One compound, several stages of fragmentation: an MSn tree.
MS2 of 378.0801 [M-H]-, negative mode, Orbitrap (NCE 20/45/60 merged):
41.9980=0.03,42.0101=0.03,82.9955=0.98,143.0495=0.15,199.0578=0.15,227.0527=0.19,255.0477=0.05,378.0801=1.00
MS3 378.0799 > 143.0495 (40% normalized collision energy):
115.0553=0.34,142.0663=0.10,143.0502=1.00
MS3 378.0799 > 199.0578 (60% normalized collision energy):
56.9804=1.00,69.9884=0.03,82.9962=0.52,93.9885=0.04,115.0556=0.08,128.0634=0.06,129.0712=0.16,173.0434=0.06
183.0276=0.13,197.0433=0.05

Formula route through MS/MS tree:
C21H16NO4S- -(C11H9NO3S)-> C10H7O-
C21H16NO4S- -(C8H5NO4)-> C13H11S-
1. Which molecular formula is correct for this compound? C21H17NO4S
2. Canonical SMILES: Cc1ccc(C(O)=C2C(=O)C(=O)N(Cc3ccco3)C2c2cccs2)cc1
